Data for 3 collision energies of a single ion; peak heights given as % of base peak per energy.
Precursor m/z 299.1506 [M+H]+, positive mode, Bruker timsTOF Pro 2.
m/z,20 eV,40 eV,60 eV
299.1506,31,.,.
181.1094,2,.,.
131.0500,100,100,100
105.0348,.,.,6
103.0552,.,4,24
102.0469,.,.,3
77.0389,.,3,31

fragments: 131.0500 C9H7O+, 103.0552 C8H7+, 77.0389 C6H5+
formula: C16H18N4O2
smiles: Cn1cnnc1C1CN(Cc2cc3ccccc3o2)CCO1
